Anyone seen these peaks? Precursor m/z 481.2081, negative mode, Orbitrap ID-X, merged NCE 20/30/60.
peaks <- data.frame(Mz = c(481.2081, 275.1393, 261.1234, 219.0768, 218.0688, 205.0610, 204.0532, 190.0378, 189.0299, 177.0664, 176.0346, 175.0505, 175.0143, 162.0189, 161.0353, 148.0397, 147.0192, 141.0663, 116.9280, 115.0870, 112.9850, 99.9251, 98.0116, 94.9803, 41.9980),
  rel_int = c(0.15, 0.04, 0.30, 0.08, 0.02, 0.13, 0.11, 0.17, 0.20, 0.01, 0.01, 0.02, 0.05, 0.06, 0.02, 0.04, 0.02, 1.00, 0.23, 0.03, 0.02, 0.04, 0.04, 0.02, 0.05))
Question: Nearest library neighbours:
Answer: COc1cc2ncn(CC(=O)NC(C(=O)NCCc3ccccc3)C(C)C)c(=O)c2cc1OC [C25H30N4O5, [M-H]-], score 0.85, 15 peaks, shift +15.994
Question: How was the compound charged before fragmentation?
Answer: [M-H]-
Question: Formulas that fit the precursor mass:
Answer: C18H33ClF2N8OS (-0.2 ppm), C14H34F3N8O3PS (-2.2 ppm), C25H30N4O6 (-2.4 ppm), C29H36ClO2P (+2.6 ppm); 123 CHNOPSFCl formulas within 5 ppm
Question: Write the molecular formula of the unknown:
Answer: C25H30N4O6
Question: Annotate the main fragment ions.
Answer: 275.1393 C15H19N2O3-, 261.1234 C14H17N2O3-, 219.0768 C11H11N2O3-, 205.0610 C10H9N2O3-, 190.0378 C9H6N2O3-, 189.0299 C9H5N2O3-, 141.0663 C6H9N2O2-, 41.9980 CNO-
Question: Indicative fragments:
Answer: 41.9980 = cyanate
Question: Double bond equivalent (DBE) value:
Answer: 13
Question: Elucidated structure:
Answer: COc1cc2ncn(CC(=O)NC(C(=O)NCCc3ccc(O)cc3)C(C)C)c(=O)c2cc1OC
